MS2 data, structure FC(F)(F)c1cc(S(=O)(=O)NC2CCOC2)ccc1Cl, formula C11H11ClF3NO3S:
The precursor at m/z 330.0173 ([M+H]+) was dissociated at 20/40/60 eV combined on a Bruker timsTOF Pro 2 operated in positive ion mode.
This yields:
330.017 4 C11H12ClF3NO3S+
301.986 20 C9H8ClF3NO3S+
263.019 25
242.949 11 C7H3ClF3O2S+
226.954 11 C7H3ClF3OS+
206.994 5
179.995 4
178.987 100 C7H3ClF3+
71.049 36 C4H7O+
70.066 10 C4H8N+
